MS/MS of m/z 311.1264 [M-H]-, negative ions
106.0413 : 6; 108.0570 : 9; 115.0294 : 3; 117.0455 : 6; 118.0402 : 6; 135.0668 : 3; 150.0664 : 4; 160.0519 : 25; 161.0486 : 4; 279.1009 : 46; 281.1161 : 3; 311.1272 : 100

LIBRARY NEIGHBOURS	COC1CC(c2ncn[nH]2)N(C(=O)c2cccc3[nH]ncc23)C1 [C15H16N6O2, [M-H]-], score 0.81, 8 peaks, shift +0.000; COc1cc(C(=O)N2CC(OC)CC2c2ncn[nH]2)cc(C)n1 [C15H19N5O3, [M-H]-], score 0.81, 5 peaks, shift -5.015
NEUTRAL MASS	312.1335
FORMULA	C15H16N6O2
FRAGMENTS	279.1009 C14H11N6O-, 161.0486 C7H5N4O-, 160.0519 C8H6N3O-, 150.0664 C7H8N3O-, 118.0402 C6H4N3-, 117.0455 C7H5N2-, 108.0570 C5H6N3-, 106.0413 C5H4N3-
NEUTRAL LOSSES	CH4O (methanol) to 279.1009
RDBE	11
SMILES	[nH]1ncnc1C1CC(OC)CN1C(=O)c1cc2cccn2cn1
INSTRUMENT	Bruker timsTOF Pro 2
COLLISION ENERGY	20/40/60 eV combined
CCS	174.4
